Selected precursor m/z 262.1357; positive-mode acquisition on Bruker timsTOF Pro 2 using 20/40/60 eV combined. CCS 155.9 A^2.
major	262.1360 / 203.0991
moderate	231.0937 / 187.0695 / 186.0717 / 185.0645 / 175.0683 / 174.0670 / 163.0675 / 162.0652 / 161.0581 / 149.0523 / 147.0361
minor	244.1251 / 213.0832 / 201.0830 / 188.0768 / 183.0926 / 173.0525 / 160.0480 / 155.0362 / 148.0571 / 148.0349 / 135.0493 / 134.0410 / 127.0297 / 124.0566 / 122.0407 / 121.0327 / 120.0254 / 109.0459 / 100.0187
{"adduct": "[M+H]+", "neutral_mass": "261.1277", "formula": "C14H16FN3O", "fragments": "231.0937 C13H12FN2O+; 203.0991 C12H12FN2+; 186.0717 C12H9FN+; 175.0683 C10H8FN2+; 147.0361 C8H4FN2+", "name": "1-(2-cyano-3-fluorophenyl)-N-methylpiperidine-3-carboxamide", "smiles": "N#Cc1c(F)cccc1N1CCCC(C(=O)NC)C1"}
